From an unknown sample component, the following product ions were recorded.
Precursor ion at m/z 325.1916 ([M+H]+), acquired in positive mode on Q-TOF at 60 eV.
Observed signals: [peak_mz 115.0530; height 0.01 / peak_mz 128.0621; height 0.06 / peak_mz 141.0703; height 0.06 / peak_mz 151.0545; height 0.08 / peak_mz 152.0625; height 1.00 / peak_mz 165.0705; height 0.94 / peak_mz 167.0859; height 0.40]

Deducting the [M+H]+ adduct from the precursor gives 325.1916 - 1.0073 = 324.1843 Da.
Formula: C20H24N2O2, +1.7 ppm, RDBE 10 (one of 27 candidates at 10 ppm).
Top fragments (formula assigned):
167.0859 C13H11+, loss of C7H14N2O2
165.0705 C13H9+, loss of C7H16N2O2
141.0703 C11H9+, loss of C9H16N2O2
128.0621 C10H8+, loss of C10H17N2O2
Explained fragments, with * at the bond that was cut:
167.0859 *C(c1ccccc1)c1ccccc1
165.0705 *C(c1ccccc1)c1ccccc1
Result: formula C20H24N2O2, SMILES CC(C(=O)O)N1CCN(C(c2ccccc2)c2ccccc2)CC1
